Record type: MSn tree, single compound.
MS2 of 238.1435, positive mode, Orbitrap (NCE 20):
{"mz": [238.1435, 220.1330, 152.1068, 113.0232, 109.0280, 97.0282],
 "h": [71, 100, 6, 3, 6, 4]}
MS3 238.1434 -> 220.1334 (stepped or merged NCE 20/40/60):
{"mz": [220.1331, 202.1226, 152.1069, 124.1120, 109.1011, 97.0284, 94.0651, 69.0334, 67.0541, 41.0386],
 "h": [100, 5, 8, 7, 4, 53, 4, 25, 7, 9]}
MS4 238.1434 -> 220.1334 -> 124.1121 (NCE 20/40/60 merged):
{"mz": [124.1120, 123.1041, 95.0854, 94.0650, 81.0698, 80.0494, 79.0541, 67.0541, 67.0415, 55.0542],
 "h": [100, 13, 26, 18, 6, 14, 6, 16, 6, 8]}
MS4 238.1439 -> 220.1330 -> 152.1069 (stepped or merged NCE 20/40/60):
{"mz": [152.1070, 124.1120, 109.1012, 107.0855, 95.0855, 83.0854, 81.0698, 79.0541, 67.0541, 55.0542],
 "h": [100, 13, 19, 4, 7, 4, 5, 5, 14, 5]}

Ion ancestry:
C13H20NO3+ -(H2O)-> C13H18NO2+ -(C5H4O2)-> C8H14N+
C13H20NO3+ -(H2O)-> C13H18NO2+ -(C4H4O)-> C9H14NO+
1. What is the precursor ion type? [M+H]+
2. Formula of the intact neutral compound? C13H19NO3
3. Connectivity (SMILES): O=C(O)C1(C(=O)N2CC3CCCCC3C2)CC1
